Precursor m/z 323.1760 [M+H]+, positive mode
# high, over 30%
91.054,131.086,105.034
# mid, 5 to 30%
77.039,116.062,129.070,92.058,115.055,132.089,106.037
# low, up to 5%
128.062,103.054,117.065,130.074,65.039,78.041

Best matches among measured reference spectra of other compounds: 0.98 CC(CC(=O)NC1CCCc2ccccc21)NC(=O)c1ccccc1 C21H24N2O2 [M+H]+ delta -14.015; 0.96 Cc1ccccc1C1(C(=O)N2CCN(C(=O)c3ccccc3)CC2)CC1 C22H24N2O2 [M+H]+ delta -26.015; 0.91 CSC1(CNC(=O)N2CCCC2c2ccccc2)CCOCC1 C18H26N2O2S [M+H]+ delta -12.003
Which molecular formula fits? C20H22N2O2
Annotate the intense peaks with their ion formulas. 131.086 C10H11+, 105.034 C7H5O+, 91.054 C7H7+
What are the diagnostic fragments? 105.034 = benzoyl, 91.054 = benzyl/tropylium, 77.039 = phenyl
Which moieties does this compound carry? amide; benzene ring
Structure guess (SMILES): C1(NC(=O)CCNC(=O)c2ccccc2)CCCc2ccccc21
MS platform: Bruker timsTOF Pro 2
CE: 60 eV
Collision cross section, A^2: 185.9
